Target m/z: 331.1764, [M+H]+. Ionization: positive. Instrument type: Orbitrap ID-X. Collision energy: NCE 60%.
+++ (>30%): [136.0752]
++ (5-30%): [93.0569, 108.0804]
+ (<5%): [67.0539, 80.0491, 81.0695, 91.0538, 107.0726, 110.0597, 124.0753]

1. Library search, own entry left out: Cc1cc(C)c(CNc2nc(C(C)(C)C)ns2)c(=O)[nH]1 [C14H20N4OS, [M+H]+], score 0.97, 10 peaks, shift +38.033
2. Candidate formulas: C17H22N4O3 (-0.2 ppm), C13H27FO8 (+0.4 ppm), C17H30O2S2 (+1.2 ppm), C10H22N10OS (-2.3 ppm); 20 CHNOPSFCl formulas within 5 ppm
3. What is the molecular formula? C17H22N4O3
4. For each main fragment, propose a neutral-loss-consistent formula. 136.0752 C8H10NO+; 124.0753 C7H10NO+; 108.0804 C7H10N+; 93.0569 C6H7N+
5. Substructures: amide, pyridine, pyrazole
6. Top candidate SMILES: Cc1cc(C)c(CNC(=O)c2n[nH]c3c2CC(C)OC3C)c(=O)[nH]1
